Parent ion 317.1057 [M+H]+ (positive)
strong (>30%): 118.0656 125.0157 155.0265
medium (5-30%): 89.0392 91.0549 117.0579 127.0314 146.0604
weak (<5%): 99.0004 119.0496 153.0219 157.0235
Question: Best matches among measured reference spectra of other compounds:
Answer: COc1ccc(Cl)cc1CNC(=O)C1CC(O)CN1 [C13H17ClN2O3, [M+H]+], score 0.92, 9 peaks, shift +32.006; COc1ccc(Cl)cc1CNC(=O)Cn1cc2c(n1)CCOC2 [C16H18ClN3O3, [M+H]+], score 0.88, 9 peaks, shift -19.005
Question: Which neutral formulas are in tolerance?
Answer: C10H17ClN8S (-0.4 ppm), C17H17ClN2O2 (+1.8 ppm), C14H21Cl2F3 (+3.7 ppm), C8H21N4O5PS (+4.4 ppm), C15H21FO2S2 (+5.5 ppm); 60 CHNOPSFCl formulas within 10 ppm
Question: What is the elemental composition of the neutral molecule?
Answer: C17H17ClN2O2
Question: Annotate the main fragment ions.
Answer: 155.0265 C8H8ClO+, 125.0157 C7H6Cl+, 118.0656 C8H8N+
Question: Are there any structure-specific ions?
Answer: 125.0157 = chlorobenzyl; 91.0549 = benzyl/tropylium
Question: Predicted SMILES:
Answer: Clc1cccc(CNC(=O)C2CCc3cccnc32)c1OC
Question: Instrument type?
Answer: Bruker timsTOF Pro 2
Question: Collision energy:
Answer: 40 eV
Question: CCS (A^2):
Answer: 174.0
